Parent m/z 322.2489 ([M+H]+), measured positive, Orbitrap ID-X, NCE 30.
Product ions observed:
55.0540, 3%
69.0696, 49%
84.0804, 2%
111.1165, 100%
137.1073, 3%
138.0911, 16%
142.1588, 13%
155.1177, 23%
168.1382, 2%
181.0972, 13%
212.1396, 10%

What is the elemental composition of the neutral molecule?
C18H31N3O2
Structure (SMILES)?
Cc1noc(C)c1C(C)CNC(=O)N(C)C1CCC(C)(C)CC1
